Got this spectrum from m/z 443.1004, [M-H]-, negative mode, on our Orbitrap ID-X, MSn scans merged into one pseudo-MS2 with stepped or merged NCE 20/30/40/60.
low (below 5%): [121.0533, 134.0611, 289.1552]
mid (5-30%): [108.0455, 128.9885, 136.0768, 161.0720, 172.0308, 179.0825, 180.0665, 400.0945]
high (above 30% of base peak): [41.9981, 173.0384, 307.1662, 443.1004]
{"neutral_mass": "444.1079", "formula": "C18H19F3N4O4S", "fragments": "400.0945 C17H17F3N3O3S-; 134.0611 C8H8NO-; 41.9981 CNO-", "diagnostic_ions": "41.9981 = cyanate", "smiles": "C1(c2ccc(C(F)(F)F)cc2)C(=O)NCCN1C(=O)c1cc(S(=O)(=O)N(C)C)c[nH]1"}
